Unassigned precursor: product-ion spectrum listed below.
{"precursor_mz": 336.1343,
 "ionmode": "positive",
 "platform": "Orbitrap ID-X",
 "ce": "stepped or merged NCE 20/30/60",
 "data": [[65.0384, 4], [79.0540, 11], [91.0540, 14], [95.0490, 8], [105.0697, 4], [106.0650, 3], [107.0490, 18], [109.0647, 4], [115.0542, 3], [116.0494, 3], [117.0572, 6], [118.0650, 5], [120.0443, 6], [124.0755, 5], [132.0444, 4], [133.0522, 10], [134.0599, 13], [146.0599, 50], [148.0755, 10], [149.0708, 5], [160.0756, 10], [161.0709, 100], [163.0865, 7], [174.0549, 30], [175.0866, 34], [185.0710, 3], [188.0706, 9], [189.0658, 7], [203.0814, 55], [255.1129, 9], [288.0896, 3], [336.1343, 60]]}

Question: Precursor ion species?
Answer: [M+H]+
Question: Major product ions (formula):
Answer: 203.0814 C11H11N2O2+; 161.0709 C9H9N2O+; 146.0599 C9H8NO+
Question: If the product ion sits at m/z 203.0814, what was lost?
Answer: C8H7NO
Question: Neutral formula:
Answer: C19H17N3O3
Question: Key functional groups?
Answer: methoxy; aniline nitrogen; benzene ring
Question: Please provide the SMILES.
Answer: COc1ccccc1-c1cc(CNc2nc3cc(C)ccc3o2)on1
